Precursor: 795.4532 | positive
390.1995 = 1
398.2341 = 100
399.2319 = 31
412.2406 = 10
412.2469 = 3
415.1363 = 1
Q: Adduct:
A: [2M+H]+
Q: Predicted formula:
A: C20H27N7O2
Q: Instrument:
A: Bruker timsTOF Pro 2
Q: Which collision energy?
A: 20 eV
Q: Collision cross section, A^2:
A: 270.0
